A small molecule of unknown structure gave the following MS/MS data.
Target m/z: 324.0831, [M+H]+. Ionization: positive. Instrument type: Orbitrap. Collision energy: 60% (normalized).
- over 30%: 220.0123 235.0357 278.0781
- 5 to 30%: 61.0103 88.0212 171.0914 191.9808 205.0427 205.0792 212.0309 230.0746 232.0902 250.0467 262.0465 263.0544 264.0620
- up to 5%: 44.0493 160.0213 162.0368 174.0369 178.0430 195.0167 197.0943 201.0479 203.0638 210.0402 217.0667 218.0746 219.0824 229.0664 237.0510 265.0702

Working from [M+H]+: M = 324.0831 - 1.0073 = 323.0758 Da.
38 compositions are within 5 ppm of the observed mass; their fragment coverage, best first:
C14H17N3O2S2 -1.2 ppm, 100%
C8H16F3N3O5S -1.4 ppm, 96%
C9H20F2NO5PS -3.0 ppm, 89%
C10H14FN3O8 -2.1 ppm, 84%
C10H20ClF2NO4S -3.5 ppm, 83%
Most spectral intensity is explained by C14H17N3O2S2; it sits at -1.2 ppm with RDBE 8.
Working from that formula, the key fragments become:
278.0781 C13H16N3S2+, loss of formic acid (or H2O + CO) (CH2O2)
262.0465 C12H12N3S2+, loss of C2H6O2
250.0467 C11H12N3S2+, loss of C3H6O2
235.0357 C11H11N2S2+, loss of C3H7NO2
230.0746 C12H12N3S+, loss of C2H6O2S
220.0123 C10H8N2S2+, loss of C4H10NO2
191.9808 C8H4N2S2+, loss of C6H14NO2
Substructure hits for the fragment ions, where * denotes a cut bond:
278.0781 *CN(C)c1nc(SC)nc2sc3c(c12)CCCC3
262.0465 *N(C)c1nc(SC)nc2sc3c(c12)CCCC3
235.0357 *c1nc(SC)nc2sc3c(c12)CCCC3
230.0746 *CN(C)c1nc(*)nc2sc3c(c12)CCCC3
Confirmed: CSc1nc(N(C)CC(=O)O)c2c3c(sc2n1)CCCC3 (C14H17N3O2S2).
